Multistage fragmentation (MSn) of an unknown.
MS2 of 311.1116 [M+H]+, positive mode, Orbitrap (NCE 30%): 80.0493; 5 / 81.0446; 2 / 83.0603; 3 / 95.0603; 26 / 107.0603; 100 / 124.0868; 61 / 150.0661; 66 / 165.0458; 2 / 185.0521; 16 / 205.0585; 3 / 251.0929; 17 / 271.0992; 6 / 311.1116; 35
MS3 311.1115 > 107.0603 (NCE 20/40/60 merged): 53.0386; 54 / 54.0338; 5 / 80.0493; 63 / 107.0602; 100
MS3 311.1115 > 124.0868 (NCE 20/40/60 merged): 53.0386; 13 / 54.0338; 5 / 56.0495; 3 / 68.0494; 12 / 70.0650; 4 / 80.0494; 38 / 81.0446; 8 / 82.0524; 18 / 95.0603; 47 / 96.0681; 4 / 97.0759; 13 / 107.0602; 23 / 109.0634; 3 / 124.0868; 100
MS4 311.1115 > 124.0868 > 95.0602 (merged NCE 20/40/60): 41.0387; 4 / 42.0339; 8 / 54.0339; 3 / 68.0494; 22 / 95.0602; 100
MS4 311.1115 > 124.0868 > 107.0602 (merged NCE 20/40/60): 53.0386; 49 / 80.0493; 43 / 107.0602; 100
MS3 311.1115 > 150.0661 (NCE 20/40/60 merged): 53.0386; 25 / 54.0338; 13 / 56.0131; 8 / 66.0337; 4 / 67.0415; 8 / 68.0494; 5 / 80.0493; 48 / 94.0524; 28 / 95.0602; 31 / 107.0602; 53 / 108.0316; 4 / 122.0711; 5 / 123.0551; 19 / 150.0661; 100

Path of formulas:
C14H14F3N4O+ -(C8H7F3N2O)-> C6H7N2+
C14H14F3N4O+ -(C8H4F3NO)-> C6H10N3+ -(CH3N)-> C5H7N2+
C14H14F3N4O+ -(C8H4F3NO)-> C6H10N3+ -(H3N)-> C6H7N2+
C14H14F3N4O+ -(C7H6F3N)-> C7H8N3O+
What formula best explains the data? C14H13F3N4O. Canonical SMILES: O=C(Nc1ccccc1C(F)(F)F)N1CCc2nc[nH]c2C1. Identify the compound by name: N-[2-(TRIFLUOROMETHYL)PHENYL]-1H,4H,5H,6H,7H-IMIDAZO[4,5-C]PYRIDINE-5-CARBOXAMIDE.
